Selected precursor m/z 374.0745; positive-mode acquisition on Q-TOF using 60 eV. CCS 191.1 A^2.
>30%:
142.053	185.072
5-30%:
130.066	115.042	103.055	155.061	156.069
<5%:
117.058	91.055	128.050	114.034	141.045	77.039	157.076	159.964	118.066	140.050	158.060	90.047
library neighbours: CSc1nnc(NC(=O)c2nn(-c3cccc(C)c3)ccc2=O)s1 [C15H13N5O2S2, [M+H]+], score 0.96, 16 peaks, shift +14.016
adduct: [M+H]+
neutral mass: 373.0667
formula: C16H15N5O2S2
fragments: 185.072 C11H9N2O+, 156.069 C10H8N2+, 155.061 C10H7N2+, 142.053 C9H6N2+, 91.055 C7H7+
smiles: CCSc1nnc(NC(=O)c2nn(-c3cccc(C)c3)ccc2=O)s1
